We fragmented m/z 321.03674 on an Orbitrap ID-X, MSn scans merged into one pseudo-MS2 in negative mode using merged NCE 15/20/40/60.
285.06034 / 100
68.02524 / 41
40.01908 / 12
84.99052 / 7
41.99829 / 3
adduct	[M+Cl]-
formula	C11H9F3N4O2
fragments	285.06034 C11H8F3N4O2-; 84.99052 CF3O-; 68.02524 C2H2N3-; 40.01908 C2H2N-
neutral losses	ClH (hydrogen chloride) to 285.06034
smiles	O=C(NCc1ccc(OC(F)(F)F)cc1)c1cn[nH]n1
